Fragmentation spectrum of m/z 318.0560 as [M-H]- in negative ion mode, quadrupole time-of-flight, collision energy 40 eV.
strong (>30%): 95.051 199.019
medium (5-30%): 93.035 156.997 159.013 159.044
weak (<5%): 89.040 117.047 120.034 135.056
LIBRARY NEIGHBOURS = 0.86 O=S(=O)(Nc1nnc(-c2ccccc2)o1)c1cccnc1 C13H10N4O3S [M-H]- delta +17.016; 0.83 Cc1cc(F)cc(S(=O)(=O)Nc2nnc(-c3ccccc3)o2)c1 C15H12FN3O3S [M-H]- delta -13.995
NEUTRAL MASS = 319.0627
CANDIDATE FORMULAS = C12H7F2N7O2 (+1.1 ppm), C11H14FN3O5S (-1.7 ppm), C14H13N3O4S (+1.9 ppm), C8H15F2N3O6S (-5.3 ppm); 70 CHNOPSFCl formulas within 10 ppm
FORMULA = C14H13N3O4S
PRECURSOR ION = C14H12N3O4S-
FRAGMENTS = 159.013 C6H7O3S-; 156.997 C6H5O3S-; 95.051 C6H7O-; 93.035 C6H5O-
SMILES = Cc1cc(S(=O)(=O)Nc2nnc(-c3ccccc3)o2)c(C)o1
